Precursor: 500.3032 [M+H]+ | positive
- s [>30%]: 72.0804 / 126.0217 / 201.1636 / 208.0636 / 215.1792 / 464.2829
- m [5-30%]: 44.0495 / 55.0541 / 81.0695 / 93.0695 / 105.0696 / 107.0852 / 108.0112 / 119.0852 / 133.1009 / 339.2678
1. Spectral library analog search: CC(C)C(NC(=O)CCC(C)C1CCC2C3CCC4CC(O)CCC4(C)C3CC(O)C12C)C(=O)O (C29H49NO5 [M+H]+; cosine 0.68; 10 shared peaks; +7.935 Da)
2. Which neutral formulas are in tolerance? C26H45NO6S (-1.7 ppm), C22H42ClN9S (-2.6 ppm), C22H47ClN3O5P (+3.5 ppm), C25H38ClN9 (+4.1 ppm); 53 CHNOPSFCl formulas within 5 ppm
3. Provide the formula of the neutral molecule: C26H45NO6S
4. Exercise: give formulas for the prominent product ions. 464.2829 C26H42NO4S+; 215.1792 C16H23+; 201.1636 C15H21+; 126.0217 C2H8NO3S+; 72.0804 C4H10N+
5. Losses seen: H4O2 (two waters) to 464.2829
6. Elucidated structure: CC(CCC(=O)NCCS(=O)(=O)O)C1CCC2C3C(O)CC4CC(O)CCC4(C)C3CCC12C
7. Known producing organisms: Homo sapiens
8. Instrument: Orbitrap ID-X, MSn scans merged into one pseudo-MS2
9. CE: stepped or merged NCE 20/30/40/60
